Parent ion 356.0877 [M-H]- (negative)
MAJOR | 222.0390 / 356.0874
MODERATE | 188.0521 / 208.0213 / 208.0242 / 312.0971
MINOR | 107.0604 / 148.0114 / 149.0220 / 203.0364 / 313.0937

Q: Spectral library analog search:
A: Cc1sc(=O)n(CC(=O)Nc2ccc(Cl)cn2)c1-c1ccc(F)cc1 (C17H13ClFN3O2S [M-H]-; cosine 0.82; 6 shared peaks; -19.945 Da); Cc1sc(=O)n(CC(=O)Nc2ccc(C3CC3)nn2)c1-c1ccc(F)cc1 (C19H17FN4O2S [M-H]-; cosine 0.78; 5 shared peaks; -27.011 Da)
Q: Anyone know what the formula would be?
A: C18H16FN3O2S
Q: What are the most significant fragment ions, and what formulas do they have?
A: 312.0971 C17H15FN3S-, 222.0390 C11H9FNOS-, 208.0242 C10H7FNOS-
Q: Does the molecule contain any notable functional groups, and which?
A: amide, benzene ring, pyridine, thiazole, aryl fluoride
Q: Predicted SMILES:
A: Cc1cccnc1NC(=O)Cn1c(-c2ccc(F)cc2)c(C)sc1=O
Q: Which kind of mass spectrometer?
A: Bruker timsTOF Pro 2
Q: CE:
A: 20 eV
Q: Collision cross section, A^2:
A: 182.1
